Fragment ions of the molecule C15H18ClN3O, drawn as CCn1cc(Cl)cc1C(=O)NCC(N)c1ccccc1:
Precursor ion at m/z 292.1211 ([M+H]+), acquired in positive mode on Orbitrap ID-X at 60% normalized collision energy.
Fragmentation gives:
tall [> 30 %]: 156.0210 [C7H7ClNO+] 127.9896 [C5H3ClNO+]
medium [5–30 %]: 138.0105 [C7H5ClN+] 128.0260 [C6H7ClN+] 101.0151 93.0571 [C6H7N+] 92.0493 [C6H6N+] 90.0103 82.0285 65.0384
short [≤ 5 %]: 130.0053 [C5H5ClNO+] 110.0599 99.9947 [C4H3ClN+] 98.9994 [C5H4Cl+]
